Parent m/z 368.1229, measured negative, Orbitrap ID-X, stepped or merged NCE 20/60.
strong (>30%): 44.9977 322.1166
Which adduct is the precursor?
[M+HCOO]-
Possible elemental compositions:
C16H16F3N3O (+0.5 ppm), C11H22FN5OS2 (-0.9 ppm), C13H23ClFN3OS (+3.9 ppm); 20 CHNOPSFCl formulas within 5 ppm
Which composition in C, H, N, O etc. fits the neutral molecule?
C16H16F3N3O
What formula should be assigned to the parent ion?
C17H17F3N3O3-
Assigned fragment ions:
322.1166 C16H15F3N3O-
Output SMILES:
O=C(CC(F)(F)F)Nc1cccc(-c2cn3c(n2)CCCC3)c1
